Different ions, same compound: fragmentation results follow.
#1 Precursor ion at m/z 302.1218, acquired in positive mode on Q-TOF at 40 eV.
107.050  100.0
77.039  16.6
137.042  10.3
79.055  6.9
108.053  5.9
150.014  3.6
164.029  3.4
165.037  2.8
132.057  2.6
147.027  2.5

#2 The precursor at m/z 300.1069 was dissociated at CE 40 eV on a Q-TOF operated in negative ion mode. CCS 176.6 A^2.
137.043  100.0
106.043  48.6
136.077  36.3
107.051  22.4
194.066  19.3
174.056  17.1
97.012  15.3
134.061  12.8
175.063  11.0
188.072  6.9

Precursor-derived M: 301.1145 from 302.1218 as [M+H]+, 301.1142 from 300.1069 as [M-H]-.
1. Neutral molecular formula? C17H19NO2S
2. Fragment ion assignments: from the [M-H]- precursor, 194.066 C10H12NOS-; 137.043 C8H9S-; 136.077 C8H10NO-; 107.051 C7H7O-; 106.043 C7H6O-
3. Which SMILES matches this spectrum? CN(Cc1cccc(O)c1)C(=O)C1CC1c1ccc(C)s1
